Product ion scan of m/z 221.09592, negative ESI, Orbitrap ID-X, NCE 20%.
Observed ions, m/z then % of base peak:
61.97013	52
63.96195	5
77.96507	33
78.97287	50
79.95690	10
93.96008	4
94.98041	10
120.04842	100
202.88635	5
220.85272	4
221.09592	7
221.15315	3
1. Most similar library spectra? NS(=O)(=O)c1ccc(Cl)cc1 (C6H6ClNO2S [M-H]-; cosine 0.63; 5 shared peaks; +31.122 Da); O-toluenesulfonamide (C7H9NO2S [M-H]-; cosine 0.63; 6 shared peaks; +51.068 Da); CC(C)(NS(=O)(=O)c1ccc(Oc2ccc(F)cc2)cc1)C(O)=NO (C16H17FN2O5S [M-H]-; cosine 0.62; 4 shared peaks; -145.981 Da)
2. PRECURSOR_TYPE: [M-H]-
3. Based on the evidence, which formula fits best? C8H18N2O3S
4. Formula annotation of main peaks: 120.04842 C4H10NOS-; 79.95690 O3S-; 61.97013 NOS-
5. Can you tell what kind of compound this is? Organic acids and derivatives > Carboxylic acids and derivatives > Amino acids, peptides, and analogues
6. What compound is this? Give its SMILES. CCCCS(=N)(=O)CCC(N)C(=O)O
